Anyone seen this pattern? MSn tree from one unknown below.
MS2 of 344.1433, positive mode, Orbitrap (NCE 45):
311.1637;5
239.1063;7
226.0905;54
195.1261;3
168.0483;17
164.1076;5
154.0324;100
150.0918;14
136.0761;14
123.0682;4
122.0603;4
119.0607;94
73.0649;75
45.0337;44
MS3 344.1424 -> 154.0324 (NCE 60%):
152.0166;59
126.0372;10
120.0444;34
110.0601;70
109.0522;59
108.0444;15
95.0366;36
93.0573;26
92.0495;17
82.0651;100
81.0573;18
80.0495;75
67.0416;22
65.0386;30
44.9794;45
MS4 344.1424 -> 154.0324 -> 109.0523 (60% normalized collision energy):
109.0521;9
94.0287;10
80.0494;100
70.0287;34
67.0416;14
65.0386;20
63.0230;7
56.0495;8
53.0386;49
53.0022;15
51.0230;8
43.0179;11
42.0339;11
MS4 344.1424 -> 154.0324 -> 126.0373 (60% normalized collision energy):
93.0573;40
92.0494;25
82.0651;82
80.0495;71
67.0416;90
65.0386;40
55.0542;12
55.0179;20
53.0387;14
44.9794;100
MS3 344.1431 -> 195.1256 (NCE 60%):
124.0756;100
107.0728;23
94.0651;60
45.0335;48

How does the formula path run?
C18H22N3O2S+ -(C11H14N2O)-> C7H8NOS+ -(CHS)-> C6H7NO+
C18H22N3O2S+ -(C11H14N2O)-> C7H8NOS+ -(CO)-> C6H8NS+
C18H22N3O2S+ -(C7H5N2S)-> C11H17NO2+
ADDUCT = [M+H]+
FORMULA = C18H21N3O2S
CLASS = Organoheterocyclic compounds / Benzimidazoles
SMILES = COCCCOc1ccnc(CSc2nc3ccccc3[nH]2)c1C
